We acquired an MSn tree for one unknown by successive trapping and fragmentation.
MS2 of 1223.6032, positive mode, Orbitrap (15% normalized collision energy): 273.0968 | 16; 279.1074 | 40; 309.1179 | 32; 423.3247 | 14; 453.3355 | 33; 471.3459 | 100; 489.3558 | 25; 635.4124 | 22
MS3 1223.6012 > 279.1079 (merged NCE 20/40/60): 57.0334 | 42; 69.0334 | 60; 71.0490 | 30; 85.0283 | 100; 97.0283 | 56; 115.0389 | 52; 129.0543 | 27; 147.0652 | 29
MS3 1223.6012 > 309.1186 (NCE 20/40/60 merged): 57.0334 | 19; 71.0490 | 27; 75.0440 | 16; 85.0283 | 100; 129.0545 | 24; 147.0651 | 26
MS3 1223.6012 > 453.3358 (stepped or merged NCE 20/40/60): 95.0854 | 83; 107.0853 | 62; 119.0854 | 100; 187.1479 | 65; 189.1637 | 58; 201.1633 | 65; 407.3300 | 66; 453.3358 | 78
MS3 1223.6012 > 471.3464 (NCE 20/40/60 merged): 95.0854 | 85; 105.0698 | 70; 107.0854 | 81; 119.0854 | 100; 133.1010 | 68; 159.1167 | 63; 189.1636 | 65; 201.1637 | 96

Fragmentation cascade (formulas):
C58H95O27+ -(C47H76O19)-> C11H19O8+
C58H95O27+ -(C46H74O18)-> C12H21O9+
Determine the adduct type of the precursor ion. [M+H]+
Candidate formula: C58H94O27
Exam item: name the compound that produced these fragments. Polygalasaponin V
Top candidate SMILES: CC1OC(OC2C(OC(=O)C34CCC(C)(C)CC3C3=CCC5C6(C)CC(O)C(OC7OC(CO)C(O)C(O)C7O)C(C)(CO)C6CCC5(C)C3(C)CC4)OC(CO)C(O)C2O)C(O)C(OC2OCC(O)(CO)C2O)C1OC1OCC(O)C(O)C1O
Documented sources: Polygala japonica
